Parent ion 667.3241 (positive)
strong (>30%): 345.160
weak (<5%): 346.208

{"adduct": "[2M+Na]+", "formula": "C17H23FN2O3", "instrument": "Bruker timsTOF Pro 2", "collision_energy": "20 eV", "ccs": "244.1"}
